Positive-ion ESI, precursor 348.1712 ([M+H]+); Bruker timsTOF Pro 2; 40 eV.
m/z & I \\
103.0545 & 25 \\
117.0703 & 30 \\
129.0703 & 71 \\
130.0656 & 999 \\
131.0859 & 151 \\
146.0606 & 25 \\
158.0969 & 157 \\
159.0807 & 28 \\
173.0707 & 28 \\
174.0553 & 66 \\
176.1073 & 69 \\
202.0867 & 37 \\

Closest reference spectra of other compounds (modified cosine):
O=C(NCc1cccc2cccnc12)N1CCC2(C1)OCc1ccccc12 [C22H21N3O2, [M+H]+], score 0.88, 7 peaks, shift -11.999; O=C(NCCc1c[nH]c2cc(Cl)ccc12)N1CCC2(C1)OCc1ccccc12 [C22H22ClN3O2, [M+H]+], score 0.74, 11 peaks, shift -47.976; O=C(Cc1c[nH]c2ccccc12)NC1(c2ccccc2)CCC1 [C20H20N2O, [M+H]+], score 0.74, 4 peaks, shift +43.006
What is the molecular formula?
C21H21N3O2
Assigned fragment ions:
176.1073 C11H14NO+; 158.0969 C11H12N+; 131.0859 C10H11+; 130.0656 C9H8N+; 129.0703 C10H9+
Determine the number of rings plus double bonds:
13
Give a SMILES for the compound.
O=C(NCc1cccc2cc[nH]c12)N1CCC2(C1)OCc1ccccc12
